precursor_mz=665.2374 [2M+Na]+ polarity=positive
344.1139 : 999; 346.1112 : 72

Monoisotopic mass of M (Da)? 321.1244
Q: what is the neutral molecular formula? C16H20ClN3O2
Formula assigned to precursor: C32H40Cl2N6NaO4+
Instrument: Bruker timsTOF Pro 2
Which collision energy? 40 eV
Collision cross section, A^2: 250.2
